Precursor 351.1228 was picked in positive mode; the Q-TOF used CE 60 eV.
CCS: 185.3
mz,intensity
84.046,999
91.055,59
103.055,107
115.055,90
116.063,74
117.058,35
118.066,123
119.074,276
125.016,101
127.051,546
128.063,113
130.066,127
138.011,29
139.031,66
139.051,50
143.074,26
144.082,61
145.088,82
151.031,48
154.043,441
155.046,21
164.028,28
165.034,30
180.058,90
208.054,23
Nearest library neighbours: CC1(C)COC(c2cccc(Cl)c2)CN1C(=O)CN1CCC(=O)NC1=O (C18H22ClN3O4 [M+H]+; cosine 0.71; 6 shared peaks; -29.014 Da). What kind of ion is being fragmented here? [M+H]+. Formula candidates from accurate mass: C16H19ClN4O3 (+2.7 ppm), C14H15F5N4O (-3.1 ppm), C19H15FN4O2 (-6.8 ppm), C12H20F5N2O2P (-7.8 ppm), C17H19F5S (+7.9 ppm); 101 CHNOPSFCl formulas within 10 ppm. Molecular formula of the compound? C16H19ClN4O3. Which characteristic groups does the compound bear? amide; imide; secondary amine; urea; benzene ring; piperazine; aryl chloride. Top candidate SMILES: O=C1CCN(CC(=O)N2CCNCC2c2cccc(Cl)c2)C(=O)N1.
